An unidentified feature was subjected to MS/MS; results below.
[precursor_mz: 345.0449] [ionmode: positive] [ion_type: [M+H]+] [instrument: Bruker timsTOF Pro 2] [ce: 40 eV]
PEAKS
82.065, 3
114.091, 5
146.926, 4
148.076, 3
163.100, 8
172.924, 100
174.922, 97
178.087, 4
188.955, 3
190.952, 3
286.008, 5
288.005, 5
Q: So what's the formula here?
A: C13H17BrN2O4
Q: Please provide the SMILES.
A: CNC(=O)C1(COC)CCCN1C(=O)c1coc(Br)c1
